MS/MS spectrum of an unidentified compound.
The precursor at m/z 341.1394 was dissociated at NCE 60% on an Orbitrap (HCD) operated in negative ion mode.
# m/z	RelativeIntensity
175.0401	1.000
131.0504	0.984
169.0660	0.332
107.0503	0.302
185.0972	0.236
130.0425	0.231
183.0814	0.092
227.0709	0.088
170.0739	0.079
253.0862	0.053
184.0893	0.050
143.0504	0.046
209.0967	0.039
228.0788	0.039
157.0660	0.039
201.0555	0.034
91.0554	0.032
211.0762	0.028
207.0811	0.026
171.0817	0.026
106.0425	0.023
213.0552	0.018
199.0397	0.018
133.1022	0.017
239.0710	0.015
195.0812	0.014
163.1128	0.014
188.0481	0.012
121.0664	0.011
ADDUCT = [M-H]-
NEUTRAL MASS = 342.1467
PRECURSOR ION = C20H21O5-
FRAGMENTS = 227.0709 C14H11O3-; 185.0972 C13H13O-; 183.0814 C13H11O-; 175.0401 C10H7O3-; 169.0660 C12H9O-; 131.0504 C9H7O-; 130.0425 C9H6O-; 107.0503 C7H7O-
FORMULA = C20H22O5
RDBE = 10
CLASS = Coumarins and derivatives / Hydroxycoumarins
GROUPS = lactone; phenol; benzene ring
SMILES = C=CC(C)(CC1CC(C)C(=O)O1)c1c(O)c2c(C)cccc2oc1=O
